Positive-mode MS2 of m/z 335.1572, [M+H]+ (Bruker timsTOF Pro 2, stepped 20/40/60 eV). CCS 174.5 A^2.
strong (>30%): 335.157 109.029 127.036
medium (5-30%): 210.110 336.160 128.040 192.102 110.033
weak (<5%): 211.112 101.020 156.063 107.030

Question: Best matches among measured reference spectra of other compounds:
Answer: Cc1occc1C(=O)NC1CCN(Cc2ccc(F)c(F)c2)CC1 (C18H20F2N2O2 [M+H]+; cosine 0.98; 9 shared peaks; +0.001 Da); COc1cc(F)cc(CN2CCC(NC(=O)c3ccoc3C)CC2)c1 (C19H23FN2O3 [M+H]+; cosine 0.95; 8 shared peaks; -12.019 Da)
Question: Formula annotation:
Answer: C18H20F2N2O2
Question: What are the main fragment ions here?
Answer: 210.110 C12H14F2N+, 127.036 C7H5F2+, 109.029 C6H5O2+
Question: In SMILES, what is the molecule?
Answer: o1ccc(C(=O)NC2CCN(Cc3cccc(F)c3F)CC2)c1C
